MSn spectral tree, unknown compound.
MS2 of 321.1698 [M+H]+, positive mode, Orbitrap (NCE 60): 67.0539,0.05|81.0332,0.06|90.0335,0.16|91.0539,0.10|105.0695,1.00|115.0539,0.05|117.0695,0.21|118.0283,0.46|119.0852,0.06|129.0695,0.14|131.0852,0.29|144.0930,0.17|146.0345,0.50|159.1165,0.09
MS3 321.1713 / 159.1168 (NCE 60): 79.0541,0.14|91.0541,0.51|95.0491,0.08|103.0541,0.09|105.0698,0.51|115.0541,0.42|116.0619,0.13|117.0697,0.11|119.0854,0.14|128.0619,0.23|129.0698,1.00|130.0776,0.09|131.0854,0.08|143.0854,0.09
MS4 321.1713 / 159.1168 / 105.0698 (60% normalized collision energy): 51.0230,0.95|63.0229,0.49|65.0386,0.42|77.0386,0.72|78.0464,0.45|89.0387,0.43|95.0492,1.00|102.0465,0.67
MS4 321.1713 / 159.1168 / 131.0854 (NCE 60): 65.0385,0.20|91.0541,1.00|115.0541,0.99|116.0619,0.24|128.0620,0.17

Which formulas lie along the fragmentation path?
C19H21N4O+, minus C7H6N4O gives C12H15+, minus C4H6 gives C8H9+
C19H21N4O+, minus C7H6N4O gives C12H15+, minus C2H4 gives C10H11+
Which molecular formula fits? C19H20N4O. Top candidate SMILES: Cc1ccccc1C1CCN(C(=O)c2ccc3n[nH]nc3c2)CC1.
